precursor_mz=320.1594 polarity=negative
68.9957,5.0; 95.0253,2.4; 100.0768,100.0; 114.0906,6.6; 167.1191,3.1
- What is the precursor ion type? [M-H]-
- Proposed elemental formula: C14H22F3N3O2
- Putative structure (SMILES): CC(C)(C)C(=O)N1CCN(C(=O)NC2(C(F)(F)F)CC2)CC1
- Molecule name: 4-(2,2-dimethylpropanoyl)-N-[1-(trifluoromethyl)cyclopropyl]piperazine-1-carboxamide
- Instrument: Bruker timsTOF Pro 2
- Which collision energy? 60 eV
- CCS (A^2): 176.4
